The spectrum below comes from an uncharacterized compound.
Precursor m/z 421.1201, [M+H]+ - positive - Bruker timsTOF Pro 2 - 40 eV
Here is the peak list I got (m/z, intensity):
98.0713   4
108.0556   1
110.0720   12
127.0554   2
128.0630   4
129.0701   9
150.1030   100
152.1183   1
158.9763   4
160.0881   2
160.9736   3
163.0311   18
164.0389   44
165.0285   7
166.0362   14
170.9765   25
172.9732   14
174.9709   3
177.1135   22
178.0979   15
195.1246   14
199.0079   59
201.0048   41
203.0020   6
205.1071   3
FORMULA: C20H22Cl2N4O2
SMILES: Cn1ccc(N2CCCC(NC(=O)C3(c4ccc(Cl)c(Cl)c4)CCC3)C2=O)n1
